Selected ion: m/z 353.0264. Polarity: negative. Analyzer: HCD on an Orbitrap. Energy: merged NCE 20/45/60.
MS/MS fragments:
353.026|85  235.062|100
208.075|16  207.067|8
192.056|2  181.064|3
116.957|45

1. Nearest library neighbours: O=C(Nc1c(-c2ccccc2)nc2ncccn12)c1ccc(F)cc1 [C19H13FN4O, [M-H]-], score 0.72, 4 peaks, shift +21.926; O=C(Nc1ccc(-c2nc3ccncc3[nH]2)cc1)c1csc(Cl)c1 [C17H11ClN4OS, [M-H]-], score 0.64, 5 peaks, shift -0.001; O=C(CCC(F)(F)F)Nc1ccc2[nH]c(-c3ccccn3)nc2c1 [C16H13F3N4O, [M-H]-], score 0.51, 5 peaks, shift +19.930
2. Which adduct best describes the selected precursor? [M-H]-
3. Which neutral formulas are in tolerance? C17H11ClN4OS (-1.5 ppm), C14H8F6O4 (+2.8 ppm), C14H11F5O3S (-3.5 ppm), C14H12ClFN4O2S (-4.7 ppm); 78 CHNOPSFCl formulas within 5 ppm
4. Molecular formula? C17H11ClN4OS
5. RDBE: 14
6. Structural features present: amide, benzene ring, pyridine, thiophene, imidazole, aryl chloride
7. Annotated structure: O=C(Nc1ccc(-c2nc3ccncc3[nH]2)cc1)c1cc(Cl)cs1
